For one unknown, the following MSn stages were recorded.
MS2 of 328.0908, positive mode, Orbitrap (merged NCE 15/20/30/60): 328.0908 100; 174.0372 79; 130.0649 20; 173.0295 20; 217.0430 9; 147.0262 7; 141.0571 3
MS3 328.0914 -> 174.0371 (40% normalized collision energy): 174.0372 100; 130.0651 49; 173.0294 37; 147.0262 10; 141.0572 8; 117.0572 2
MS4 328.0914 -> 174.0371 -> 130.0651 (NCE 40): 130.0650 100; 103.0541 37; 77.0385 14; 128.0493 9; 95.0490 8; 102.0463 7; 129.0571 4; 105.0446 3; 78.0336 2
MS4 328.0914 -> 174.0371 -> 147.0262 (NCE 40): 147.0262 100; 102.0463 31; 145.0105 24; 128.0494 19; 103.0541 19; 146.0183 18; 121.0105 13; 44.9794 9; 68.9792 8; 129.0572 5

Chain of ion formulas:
C17H15FN3OS+ -(C7H7FN2O)-> C10H8NS+ -(CS)-> C9H8N+
C17H15FN3OS+ -(C7H7FN2O)-> C10H8NS+ -(CHN)-> C9H7S+
Q: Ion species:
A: [M+H]+
Q: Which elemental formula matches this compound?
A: C17H14FN3OS
Q: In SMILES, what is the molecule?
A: O=C(NCc1cccnc1-c1cccs1)Nc1ccccc1F
